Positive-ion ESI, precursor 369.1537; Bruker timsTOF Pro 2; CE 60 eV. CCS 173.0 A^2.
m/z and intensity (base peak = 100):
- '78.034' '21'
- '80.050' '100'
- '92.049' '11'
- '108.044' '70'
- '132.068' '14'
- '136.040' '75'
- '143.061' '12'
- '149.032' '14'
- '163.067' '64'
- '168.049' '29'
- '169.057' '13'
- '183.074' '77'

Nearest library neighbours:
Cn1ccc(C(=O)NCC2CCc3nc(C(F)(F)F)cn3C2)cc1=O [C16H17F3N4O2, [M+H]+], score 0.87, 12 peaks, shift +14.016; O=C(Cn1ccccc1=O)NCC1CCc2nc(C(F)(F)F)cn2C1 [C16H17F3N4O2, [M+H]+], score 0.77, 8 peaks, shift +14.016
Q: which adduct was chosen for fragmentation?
[M+H]+
Q: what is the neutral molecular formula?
C17H19F3N4O2
State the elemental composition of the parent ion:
C17H20F3N4O2+
Predicted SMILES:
CN(CC1CCc2nc(C(F)(F)F)cn2C1)C(=O)c1ccn(C)c(=O)c1
